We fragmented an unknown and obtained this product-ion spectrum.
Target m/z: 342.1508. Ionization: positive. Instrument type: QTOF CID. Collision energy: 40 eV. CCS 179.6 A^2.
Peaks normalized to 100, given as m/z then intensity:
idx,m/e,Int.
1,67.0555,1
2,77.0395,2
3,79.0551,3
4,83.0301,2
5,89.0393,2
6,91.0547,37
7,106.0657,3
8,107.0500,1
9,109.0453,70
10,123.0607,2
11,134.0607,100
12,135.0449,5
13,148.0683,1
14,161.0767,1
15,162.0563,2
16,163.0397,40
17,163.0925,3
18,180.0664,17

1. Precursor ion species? [M+H]+
2. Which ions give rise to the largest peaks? 163.0397 C9H7O3+, 109.0453 C7H6F+, 91.0547 C7H7+
3. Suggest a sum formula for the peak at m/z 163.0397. C9H7O3+
4. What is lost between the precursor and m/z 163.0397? C11H14FN
5. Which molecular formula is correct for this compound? C20H20FNO3
6. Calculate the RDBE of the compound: 11
7. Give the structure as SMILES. O=C(O)Cc1cccc(C(=O)NC2(Cc3cccc(F)c3)CCC2)c1
